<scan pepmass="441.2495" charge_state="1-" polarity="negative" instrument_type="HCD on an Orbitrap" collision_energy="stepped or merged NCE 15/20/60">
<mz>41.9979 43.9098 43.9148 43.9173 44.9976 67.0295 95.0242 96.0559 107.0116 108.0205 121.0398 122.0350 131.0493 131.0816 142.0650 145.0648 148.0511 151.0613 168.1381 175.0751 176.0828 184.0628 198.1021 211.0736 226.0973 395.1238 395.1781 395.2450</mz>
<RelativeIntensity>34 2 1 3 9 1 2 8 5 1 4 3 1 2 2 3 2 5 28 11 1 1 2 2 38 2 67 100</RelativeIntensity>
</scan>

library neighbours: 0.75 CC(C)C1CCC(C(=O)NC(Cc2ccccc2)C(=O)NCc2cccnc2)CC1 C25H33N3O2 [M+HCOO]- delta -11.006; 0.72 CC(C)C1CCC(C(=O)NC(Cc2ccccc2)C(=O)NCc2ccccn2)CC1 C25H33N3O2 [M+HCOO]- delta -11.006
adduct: [M+HCOO]-
formula: C23H32N4O2
fragments: 226.0973 C13H12N3O-, 151.0613 C6H7N4O-, 145.0648 C10H9O-, 121.0398 C6H5N2O-, 107.0116 C4HN3O-, 96.0559 C4H6N3-, 41.9979 CNO-
rdbe: 10
smiles: CC(C)C1CCC(C(=O)NC(Cc2ccccc2)C(=O)Nc2cnn(C)c2)CC1
